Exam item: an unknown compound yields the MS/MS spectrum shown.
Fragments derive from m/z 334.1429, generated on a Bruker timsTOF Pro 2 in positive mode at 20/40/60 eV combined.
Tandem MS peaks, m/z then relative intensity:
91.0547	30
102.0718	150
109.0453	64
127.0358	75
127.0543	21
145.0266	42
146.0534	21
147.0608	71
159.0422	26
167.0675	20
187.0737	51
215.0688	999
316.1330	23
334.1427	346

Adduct [M+H]+ -> M = 334.1429 - 1.0073 = 333.1356 Da
Searched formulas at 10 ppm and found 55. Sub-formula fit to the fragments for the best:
C16H19F4NO2 +1.3 ppm, 99%
C14H16FN7O2 +2.0 ppm, 100%
C19H18F3NO +4.7 ppm, 100%
C16H22F3NOS -5.4 ppm, 99%
No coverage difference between C16H19F4NO2 and C14H16FN7O2 was observed; formula = C16H19F4NO2 (+1.3 ppm, RDBE 6).
The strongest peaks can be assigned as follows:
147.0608 C10H8F+, loss of C6H12F3NO2
102.0718 C5H9FN+, loss of C11H11F3O2
These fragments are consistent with [(2S,4S)-4-fluoro-1-[4-(1,1,1-trifluoro-2-methylpropan-2-yl)benzoyl]pyrrolidin-2-yl]methanol, C16H19F4NO2 (CC(C)(c1ccc(C(=O)N2CC(F)CC2CO)cc1)C(F)(F)F).
